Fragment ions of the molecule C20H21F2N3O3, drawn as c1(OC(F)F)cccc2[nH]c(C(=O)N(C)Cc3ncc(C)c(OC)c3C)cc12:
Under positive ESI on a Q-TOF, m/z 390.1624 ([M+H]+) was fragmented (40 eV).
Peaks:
{"ms2": [
  {"mz": 181.134, "intensity": 100},
  {"mz": 150.092, "intensity": 84},
  {"mz": 120.081, "intensity": 24},
  {"mz": 210.036, "intensity": 14},
  {"mz": 93.070, "intensity": 4},
  {"mz": 207.113, "intensity": 3},
  {"mz": 359.120, "intensity": 3},
  {"mz": 182.042, "intensity": 2}
]}
